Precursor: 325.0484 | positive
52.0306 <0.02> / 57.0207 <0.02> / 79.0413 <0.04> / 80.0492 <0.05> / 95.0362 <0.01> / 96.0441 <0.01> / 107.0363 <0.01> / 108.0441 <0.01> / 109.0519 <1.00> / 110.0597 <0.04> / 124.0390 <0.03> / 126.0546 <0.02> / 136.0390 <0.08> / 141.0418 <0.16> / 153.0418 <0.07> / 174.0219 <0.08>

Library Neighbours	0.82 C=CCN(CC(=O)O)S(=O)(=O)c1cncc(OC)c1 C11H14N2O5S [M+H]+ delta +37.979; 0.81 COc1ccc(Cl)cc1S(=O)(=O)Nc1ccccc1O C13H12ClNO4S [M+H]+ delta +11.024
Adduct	[M+H]+
Neutral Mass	324.0416
Candidate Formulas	C15H17O2PS2 (+1.1 ppm), C13H12N2O6S (-1.5 ppm), C13H10ClFN4O3 (-4.4 ppm); 53 CHNOPSFCl formulas within 5 ppm
Formula	C13H12N2O6S
Groups	carboxylic acid, phenol, methoxy, aniline nitrogen, sulfonamide, benzene ring, pyridine
Smiles	OC(=O)c1ccc(NS(=O)(=O)c2cncc(OC)c2)c(O)c1
Instrument	Orbitrap ID-X
Collision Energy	NCE 60
